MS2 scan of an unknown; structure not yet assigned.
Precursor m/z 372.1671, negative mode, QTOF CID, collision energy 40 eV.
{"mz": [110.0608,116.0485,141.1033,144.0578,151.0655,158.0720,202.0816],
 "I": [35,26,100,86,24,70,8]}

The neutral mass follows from [M+HCOO]- as 372.1671 - 44.9982 = 327.1689 Da.
Of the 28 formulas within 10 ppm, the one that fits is C17H21N5O2 (-1.9 ppm, RDBE 10).
Main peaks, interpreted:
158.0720 C9H8N3-, loss of C9H14N2O4
144.0578 C8H6N3-, loss of C10H16N2O4
141.1033 C7H13N2O-, loss of C11H9N3O3
110.0608 C6H8NO-, loss of C12H14N4O3
Bond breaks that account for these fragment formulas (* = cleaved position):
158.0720 *Cn1cnc(-c2ccccc2)n1
144.0578 *n1cnc(-c2ccccc2)n1
141.1033 *N1CCCC(C(=O)NC)C1
The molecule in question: N-methyl-1-[2-(3-phenyl-1H-1,2,4-triazol-1-yl)acetyl]piperidine-3-carboxamide (C17H21N5O2), SMILES CNC(=O)C1CCCN(C(=O)Cn2cnc(-c3ccccc3)n2)C1.
